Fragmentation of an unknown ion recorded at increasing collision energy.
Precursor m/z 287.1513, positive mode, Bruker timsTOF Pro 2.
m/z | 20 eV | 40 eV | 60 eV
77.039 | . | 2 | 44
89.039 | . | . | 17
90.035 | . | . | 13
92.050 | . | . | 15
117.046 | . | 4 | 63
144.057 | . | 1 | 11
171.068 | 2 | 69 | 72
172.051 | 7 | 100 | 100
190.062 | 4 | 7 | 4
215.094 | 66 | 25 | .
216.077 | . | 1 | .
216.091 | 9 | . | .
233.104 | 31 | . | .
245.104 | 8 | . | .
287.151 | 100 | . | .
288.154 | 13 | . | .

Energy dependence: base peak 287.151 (C15H19N4O2+) at low CE -> 172.051 (C9H6N3O+) at high CE.
ADDUCT	[M+H]+
FORMULA	C15H18N4O2
SMILES	CC1CCOCCN1C(=O)c1ncn(-c2ccccc2)n1
